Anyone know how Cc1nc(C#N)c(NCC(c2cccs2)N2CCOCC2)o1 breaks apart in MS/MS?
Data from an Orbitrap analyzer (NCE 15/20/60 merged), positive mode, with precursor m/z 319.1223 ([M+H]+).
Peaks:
intense, above 30% of base peak: m/z 191.0272,109.0103 [C6H5S+],88.0755 [C4H10NO+],163.0324 [C8H7N2S+]
moderate, 5-30%: m/z 136.0214 [C7H6NS+],104.0491,121.0104 [C7H5S+],148.0214 [C8H6NS+]
